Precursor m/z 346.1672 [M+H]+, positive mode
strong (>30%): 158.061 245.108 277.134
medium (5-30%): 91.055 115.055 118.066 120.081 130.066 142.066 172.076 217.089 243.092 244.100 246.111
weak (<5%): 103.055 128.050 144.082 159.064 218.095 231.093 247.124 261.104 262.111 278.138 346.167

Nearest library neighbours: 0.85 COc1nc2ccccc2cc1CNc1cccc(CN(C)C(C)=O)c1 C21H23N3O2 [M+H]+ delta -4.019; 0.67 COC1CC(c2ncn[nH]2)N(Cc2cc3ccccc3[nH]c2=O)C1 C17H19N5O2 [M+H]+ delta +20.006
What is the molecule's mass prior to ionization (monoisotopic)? 345.1590
Which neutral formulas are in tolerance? C20H19N5O (+2.8 ppm), C20H27NS2 (+4.1 ppm), C16H25ClFN3O2 (-5.8 ppm); 46 CHNOPSFCl formulas within 10 ppm
Molecular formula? C20H19N5O
Major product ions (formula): 277.134 C18H17N2O+, 245.108 C17H13N2+, 244.100 C17H12N2+, 243.092 C17H11N2+, 217.089 C16H11N+, 158.061 C10H8NO+, 142.066 C10H8N+, 130.066 C9H8N+
Molecular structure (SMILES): COc1nc2ccccc2cc1CNc1cccc(Cn2cnnc2)c1
Structure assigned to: N-[(2-methoxyquinolin-3-yl)methyl]-3-[(4H-1,2,4-triazol-4-yl)methyl]aniline
MS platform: Bruker timsTOF Pro 2
Energy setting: 20/40/60 eV combined
Collision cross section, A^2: 173.7
